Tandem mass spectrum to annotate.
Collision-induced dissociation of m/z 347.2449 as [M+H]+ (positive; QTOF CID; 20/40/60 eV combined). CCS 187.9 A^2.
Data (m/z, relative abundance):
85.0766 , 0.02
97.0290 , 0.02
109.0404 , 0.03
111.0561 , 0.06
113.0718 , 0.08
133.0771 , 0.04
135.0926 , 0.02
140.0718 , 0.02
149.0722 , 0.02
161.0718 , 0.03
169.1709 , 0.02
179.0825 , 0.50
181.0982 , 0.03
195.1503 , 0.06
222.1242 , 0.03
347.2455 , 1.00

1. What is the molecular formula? C19H30N4O2
2. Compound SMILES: Cn1ccnc1C1OCCC1C(=O)N1CCN(C2CCCCC2)CC1
